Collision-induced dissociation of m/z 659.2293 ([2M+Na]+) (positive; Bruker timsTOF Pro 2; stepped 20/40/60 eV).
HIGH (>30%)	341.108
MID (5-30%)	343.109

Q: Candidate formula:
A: C17H19FN2OS
